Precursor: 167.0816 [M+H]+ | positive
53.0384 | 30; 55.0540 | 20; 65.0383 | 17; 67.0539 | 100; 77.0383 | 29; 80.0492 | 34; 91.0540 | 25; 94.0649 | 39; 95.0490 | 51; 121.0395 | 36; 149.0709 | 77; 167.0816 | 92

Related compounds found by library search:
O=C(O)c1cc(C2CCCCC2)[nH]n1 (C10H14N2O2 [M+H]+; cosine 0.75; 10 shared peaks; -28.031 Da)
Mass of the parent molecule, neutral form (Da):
166.0742
Candidate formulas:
C8H10N2O2 (+0.6 ppm)
Neutral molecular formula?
C8H10N2O2
NEUTRAL_LOSSES:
H2O (water) to 149.0709
SMILES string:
O=C(O)c1n[nH]c2c1CCCC2
Instrument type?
Orbitrap ID-X
Which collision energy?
60% (normalized)
